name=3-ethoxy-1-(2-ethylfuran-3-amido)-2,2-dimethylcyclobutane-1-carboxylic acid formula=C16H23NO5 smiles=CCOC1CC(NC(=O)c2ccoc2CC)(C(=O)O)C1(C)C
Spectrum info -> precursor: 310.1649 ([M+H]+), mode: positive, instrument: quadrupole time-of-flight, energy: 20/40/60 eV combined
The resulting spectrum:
+++ (over 30%) at m/z 123.0445 [C7H7O2+].
++ (5 to 30%) at m/z 264.1602 [C15H22NO3+], 142.1232 [C8H16NO+], 108.0211 [C6H4O2+].
+ (up to 5%) at m/z 80.0264 [C5H4O+], 95.0499 [C6H7O+], 310.1655 [C16H24NO5+].
